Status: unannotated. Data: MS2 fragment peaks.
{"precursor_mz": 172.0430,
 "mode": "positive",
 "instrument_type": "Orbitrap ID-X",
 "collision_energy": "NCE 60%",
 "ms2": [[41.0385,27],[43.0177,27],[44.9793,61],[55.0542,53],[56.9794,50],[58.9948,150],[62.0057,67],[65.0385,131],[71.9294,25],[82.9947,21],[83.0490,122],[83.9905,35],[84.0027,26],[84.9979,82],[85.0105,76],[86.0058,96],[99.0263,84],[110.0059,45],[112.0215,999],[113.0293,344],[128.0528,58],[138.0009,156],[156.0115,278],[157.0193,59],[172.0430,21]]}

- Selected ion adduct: [M+H]+
- Anyone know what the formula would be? C7H9NO2S
- Structure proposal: CC(C)c1ncsc1C(=O)O
